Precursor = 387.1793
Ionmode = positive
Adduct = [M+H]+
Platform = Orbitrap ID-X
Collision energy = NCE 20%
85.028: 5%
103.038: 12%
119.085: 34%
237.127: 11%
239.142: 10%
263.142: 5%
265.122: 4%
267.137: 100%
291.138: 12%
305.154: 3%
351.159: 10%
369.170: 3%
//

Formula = C22H26O6
Smiles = CCc1ccc(Cc2ccc3c(c2)C2(OC3)OC(CO)C(O)C(O)C2O)cc1
Name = Tofogliflozin
